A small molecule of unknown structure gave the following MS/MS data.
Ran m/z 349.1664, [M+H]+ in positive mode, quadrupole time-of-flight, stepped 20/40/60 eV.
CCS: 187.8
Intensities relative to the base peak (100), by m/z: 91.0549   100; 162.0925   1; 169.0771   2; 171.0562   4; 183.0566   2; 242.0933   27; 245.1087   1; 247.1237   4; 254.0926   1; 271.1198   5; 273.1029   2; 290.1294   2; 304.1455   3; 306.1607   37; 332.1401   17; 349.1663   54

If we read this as [M+H]+, the neutral should be 349.1664 - 1.0073 = 348.1591 Da.
Note: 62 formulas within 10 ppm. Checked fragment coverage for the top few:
C11H22FN8O2P +1.1 ppm, 100%
C20H20N4O2 +1.4 ppm, 100%
C17H21FN4O3 -1.9 ppm, 97%
C10H18F2N10O2 +2.6 ppm, 98%
C13H17FN10O +5.9 ppm, 100%
Equal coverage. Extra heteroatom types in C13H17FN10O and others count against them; C20H20N4O2 stands (+1.4 ppm, RDBE 13).
Explaining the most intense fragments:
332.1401 C20H18N3O2+, loss of ammonia (H3N)
306.1607 C19H20N3O+, loss of isocyanic acid (CHNO)
271.1198 C14H15N4O2+, loss of benzene (C6H6)
242.0933 C13H12N3O2+, loss of C7H9N
91.0549 C7H7+, loss of C13H14N4O2; benzyl/tropylium
Observed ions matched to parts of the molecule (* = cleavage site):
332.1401 *C(=O)c1cn(CC(=O)N(C)Cc2ccccc2)nc1-c1ccccc1
306.1607 *c1cn(CC(=O)N(C)Cc2ccccc2)nc1-c1ccccc1
242.0933 *C(=O)c1cn(CC(=O)N(*)C)nc1-c1ccccc1
91.0549 *Cc1ccccc1
Candidate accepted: CN(Cc1ccccc1)C(=O)Cn1cc(C(N)=O)c(-c2ccccc2)n1, C20H20N4O2.
